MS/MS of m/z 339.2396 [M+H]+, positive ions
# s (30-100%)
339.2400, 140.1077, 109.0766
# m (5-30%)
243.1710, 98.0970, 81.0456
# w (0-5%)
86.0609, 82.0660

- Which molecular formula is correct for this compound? C17H30N4O3
- What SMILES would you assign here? CCn1ccnc1CN1CC(COCC(=O)N(C)C)OC(C)(C)C1
- Instrument: Bruker timsTOF Pro 2
- Which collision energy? stepped 20/40/60 eV
- Collision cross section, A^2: 180.5
